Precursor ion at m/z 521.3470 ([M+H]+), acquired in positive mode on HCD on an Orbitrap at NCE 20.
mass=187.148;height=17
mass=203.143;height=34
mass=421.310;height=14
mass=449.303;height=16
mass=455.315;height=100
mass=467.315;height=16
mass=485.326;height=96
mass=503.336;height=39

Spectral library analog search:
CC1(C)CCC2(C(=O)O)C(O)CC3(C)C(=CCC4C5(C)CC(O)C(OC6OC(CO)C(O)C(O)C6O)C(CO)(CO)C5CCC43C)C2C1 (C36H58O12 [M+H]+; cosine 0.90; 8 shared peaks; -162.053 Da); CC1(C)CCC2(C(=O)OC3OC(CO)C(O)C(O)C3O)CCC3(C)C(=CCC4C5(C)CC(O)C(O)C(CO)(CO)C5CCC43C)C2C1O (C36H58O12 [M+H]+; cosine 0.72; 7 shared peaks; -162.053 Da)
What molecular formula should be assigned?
C30H48O7
Fragmentation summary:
503.336 C30H47O6+; 485.326 C30H45O5+; 467.315 C30H43O4+; 455.315 C29H43O4+; 449.303 C30H41O3+; 421.310 C29H41O2+; 203.143 C14H19O+; 187.148 C14H19+
Origin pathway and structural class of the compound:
Terpenoids / Triterpenoids
What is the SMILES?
CC1(C)CCC2(C(=O)O)C(O)CC3(C)C(=CCC4C5(C)CC(O)C(O)C(CO)(CO)C5CCC43C)C2C1
What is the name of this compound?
Platicodigenin
Source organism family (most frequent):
Campanulaceae
